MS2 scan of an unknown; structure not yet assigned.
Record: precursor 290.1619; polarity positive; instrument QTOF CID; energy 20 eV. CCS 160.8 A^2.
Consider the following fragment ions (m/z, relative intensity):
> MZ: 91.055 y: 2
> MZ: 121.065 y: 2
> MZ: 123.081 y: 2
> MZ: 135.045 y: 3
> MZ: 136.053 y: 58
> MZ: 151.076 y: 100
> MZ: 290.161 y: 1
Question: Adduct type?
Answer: [M+H]+
Question: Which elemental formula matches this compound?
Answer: C14H19N5O2
Question: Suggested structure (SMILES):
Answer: COc1cccc(Cn2nnnc2N(C)C2CC2)c1OC
